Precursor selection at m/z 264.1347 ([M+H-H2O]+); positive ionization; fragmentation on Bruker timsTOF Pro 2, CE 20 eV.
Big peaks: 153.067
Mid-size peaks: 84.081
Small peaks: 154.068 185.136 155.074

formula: C13H19N3O4
precursor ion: C13H18N3O3+
fragments: 153.067 C7H9N2O2+; 84.081 C5H10N+
diagnostic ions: 84.081 = tetrahydropyridinium (piperidine type)
rdbe: 6
smiles: n1c(C)noc1CCCC(=O)N1CCCCC1C(=O)O
name: 1-[4-(3-methyl-1,2,4-oxadiazol-5-yl)butanoyl]piperidine-2-carboxylic acid
